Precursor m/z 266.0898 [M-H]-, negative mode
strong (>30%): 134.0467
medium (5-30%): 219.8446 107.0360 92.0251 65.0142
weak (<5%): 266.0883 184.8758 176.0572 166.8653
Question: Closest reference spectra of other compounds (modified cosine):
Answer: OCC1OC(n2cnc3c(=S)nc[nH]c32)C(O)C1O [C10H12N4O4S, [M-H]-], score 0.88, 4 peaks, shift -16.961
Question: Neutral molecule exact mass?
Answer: 267.0968
Question: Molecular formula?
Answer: C10H13N5O4
Question: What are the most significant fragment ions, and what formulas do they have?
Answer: 134.0467 C5H4N5-
Question: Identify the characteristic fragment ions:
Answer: 134.0467 = deprotonated adenine
Question: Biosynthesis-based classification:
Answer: Carbohydrates; Nucleosides
Question: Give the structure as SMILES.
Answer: Nc1ncnc2c1ncn2C1OC(CO)C(O)C1O
Question: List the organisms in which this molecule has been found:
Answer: Crocus sativus, Ophiocordyceps sinensis, Panax ginseng and 57 more
Question: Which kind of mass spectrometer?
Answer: Orbitrap ID-X, MSn scans merged into one pseudo-MS2
Question: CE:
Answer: merged NCE 20/30/40/60
